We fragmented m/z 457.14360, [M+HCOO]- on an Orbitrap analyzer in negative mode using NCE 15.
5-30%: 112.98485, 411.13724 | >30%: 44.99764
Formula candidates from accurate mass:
C21H26ClFO5 (+0.3 ppm), C22H24N2O4S (-0.7 ppm), C9H27Cl2FN10OS (+0.7 ppm), C14H28F3O8P (-4.8 ppm); 94 CHNOPSFCl formulas within 5 ppm
Elemental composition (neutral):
C22H24N2O4S
Peak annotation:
411.13724 C22H23N2O4S-
Which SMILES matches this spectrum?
Cc1ccc(N(Cc2ccc(C(=O)NCc3ccco3)cc2)S(C)(=O)=O)cc1C
